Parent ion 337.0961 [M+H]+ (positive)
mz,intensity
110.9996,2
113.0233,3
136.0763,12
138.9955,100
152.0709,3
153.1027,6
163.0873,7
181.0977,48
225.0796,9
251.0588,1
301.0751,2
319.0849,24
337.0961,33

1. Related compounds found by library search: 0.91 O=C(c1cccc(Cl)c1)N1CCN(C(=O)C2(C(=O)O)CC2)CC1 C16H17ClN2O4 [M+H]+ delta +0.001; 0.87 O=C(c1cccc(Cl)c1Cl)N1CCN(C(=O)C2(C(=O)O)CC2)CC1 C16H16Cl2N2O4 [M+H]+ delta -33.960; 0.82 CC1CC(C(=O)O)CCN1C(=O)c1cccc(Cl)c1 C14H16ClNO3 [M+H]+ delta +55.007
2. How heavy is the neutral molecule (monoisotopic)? 336.0877
3. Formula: C16H17ClN2O4
4. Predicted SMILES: O=C(c1ccc(Cl)cc1)N1CCN(C(=O)C2(C(=O)O)CC2)CC1
5. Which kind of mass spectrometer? Bruker timsTOF Pro 2
6. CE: 20 eV
